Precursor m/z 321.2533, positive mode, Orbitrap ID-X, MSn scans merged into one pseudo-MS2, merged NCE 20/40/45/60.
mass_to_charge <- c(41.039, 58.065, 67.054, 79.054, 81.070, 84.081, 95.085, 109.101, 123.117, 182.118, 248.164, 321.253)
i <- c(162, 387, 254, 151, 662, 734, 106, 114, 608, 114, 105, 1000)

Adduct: [M+H]+
Formula: C19H32N2O2
Fragments: 123.117 C9H15+, 84.081 C5H10N+, 81.070 C6H9+
Diagnostic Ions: 84.081 = tetrahydropyridinium (piperidine type)
Groups: amide; ketone; secondary amine; piperidine
Smiles: CC1(C)CC(NC(=O)C2CC3CCCC(C2)C3=O)CC(C)(C)N1
